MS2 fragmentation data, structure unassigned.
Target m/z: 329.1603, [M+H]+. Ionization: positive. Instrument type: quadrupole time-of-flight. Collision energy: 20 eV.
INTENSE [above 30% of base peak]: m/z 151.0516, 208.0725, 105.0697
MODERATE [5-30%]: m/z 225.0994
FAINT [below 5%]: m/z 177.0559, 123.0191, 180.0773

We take [M+H]+, so the intact neutral weighs 329.1603 - 1.0073 = 328.1530 Da.
Searched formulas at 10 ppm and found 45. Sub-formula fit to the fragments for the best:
C11H21N8O2P +1.6 ppm, 100%
C17H20N4O3 -1.6 ppm, 100%
C10H17FN10O2 +3.1 ppm, 100%
C10H20N10OS -3.7 ppm, 100%
Result: C17H20N4O3 (-1.6 ppm, RDBE 10). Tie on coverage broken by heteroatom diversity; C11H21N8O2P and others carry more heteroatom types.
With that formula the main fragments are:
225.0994 C9H13N4O3+, loss of C8H8
208.0725 C9H10N3O3+, loss of C8H11N
151.0516 C7H7N2O2+, loss of C10H14N2O
123.0191 C5H3N2O2+, loss of C12H18N2O
105.0697 C8H9+, loss of C9H12N4O3
Bond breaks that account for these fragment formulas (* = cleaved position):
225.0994 *N(CC(N)=O)C(=O)c1cnn2c1OCCC2
208.0725 *C(=O)CN(*)C(=O)c1cnn2c1OCCC2
151.0516 *C(=O)c1cnn2c1OCCC2
105.0697 *C(C)c1ccccc1
Structure: CC(c1ccccc1)N(CC(N)=O)C(=O)c1cnn2c1OCCC2 (C17H20N4O3).
